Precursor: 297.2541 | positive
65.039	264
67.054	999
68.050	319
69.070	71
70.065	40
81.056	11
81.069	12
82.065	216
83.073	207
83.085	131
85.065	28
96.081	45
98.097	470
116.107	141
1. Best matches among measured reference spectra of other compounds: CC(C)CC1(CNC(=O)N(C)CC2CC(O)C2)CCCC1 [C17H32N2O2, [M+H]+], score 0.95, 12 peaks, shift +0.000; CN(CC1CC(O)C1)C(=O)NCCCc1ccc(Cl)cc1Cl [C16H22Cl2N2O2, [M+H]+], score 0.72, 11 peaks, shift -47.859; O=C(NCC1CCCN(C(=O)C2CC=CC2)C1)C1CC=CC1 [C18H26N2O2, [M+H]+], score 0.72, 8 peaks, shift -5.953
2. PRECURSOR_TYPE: [M+H]+
3. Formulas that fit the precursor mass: C17H32N2O2 (+1.5 ppm), C10H29FN8O (+6.7 ppm), C15H31F3N2 (+9.8 ppm)
4. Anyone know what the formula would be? C17H32N2O2
5. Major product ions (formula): 98.097 C6H12N+; 68.050 C4H6N+; 67.054 C5H7+
6. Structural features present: alcohol, urea
7. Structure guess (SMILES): CC(CCC1CCCCC1)NC(=O)N(C)CC1CC(O)C1
8. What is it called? 1-(4-cyclohexylbutan-2-yl)-3-[(3-hydroxycyclobutyl)methyl]-3-methylurea
9. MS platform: Bruker timsTOF Pro 2
10. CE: 60 eV
11. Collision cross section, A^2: 181.3
